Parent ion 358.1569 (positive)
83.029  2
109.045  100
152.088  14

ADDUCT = [M+H]+
NEUTRAL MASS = 357.1489
FORMULA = C19H20FN3O3
FRAGMENTS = 152.088 C9H11FN+; 109.045 C7H6F+
SMILES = c1(OC)ccc(OCc2noc(CN(C)Cc3ccc(F)cc3)n2)cc1
NAME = [(4-fluorophenyl)methyl]({3-[(4-methoxyphenoxy)methyl]-1,2,4-oxadiazol-5-yl}methyl)methylamine
INSTRUMENT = Bruker timsTOF Pro 2
COLLISION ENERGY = 40 eV
CCS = 181.5
